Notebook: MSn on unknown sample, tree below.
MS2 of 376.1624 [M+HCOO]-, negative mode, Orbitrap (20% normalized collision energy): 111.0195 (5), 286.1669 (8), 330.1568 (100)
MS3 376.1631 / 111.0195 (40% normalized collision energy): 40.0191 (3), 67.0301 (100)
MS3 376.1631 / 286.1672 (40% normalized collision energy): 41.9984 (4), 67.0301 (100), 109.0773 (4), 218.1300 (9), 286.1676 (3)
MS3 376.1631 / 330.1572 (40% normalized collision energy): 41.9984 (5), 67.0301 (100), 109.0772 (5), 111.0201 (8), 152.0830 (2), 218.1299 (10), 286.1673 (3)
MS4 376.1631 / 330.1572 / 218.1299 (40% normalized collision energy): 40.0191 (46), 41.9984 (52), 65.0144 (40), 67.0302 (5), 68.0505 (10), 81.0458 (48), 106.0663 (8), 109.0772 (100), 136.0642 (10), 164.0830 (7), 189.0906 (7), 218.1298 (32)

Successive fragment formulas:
C17H22N5O5-, minus C13H19N3O3 gives C4H3N2O2-
C17H22N5O5-, minus C2H2O4 gives C15H20N5O-
C17H22N5O5-, minus CH2O2 gives C16H20N5O3-, minus C4H4N2O2 gives C12H16N3O-
formula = C16H21N5O3
smiles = [nH]1nc(C(=O)N2CCC(n3cc(C(=O)O)cn3)CC2)cc1CCC
